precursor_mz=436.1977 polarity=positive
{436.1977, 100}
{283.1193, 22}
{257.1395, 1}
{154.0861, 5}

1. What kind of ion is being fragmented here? [M+H]+
2. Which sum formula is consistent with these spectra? C23H25N5O4
3. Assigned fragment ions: 283.1193 C15H15N4O2+, 154.0861 C8H12NO2+
4. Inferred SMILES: COc1cc(NC(=O)Nc2cccc(-c3ccc(N4CCOCC4)nn3)c2)cc(OC)c1
5. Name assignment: 3-(3,5-DIMETHOXYPHENYL)-1-{3-[6-(MORPHOLIN-4-YL)PYRIDAZIN-3-YL]PHENYL}UREA
6. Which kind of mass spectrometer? Orbitrap ID-X
7. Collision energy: NCE 20%
